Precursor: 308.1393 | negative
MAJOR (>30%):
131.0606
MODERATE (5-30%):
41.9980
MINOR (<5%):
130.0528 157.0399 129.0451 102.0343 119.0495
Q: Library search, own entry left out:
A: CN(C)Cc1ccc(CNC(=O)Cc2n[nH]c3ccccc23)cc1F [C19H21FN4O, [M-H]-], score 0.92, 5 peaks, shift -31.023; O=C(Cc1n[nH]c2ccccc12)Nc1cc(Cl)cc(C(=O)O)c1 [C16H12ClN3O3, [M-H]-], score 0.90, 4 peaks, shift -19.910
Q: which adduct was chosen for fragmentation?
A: [M-H]-
Q: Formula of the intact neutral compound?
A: C18H19N3O2
Q: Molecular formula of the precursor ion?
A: C18H18N3O2-
Q: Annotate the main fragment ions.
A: 131.0606 C8H7N2-; 41.9980 CNO-
Q: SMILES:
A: COc1cccc(CCNC(=O)Nc2c[nH]c3ccccc23)c1
Q: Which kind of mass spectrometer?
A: Orbitrap ID-X
Q: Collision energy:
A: 60% (normalized)
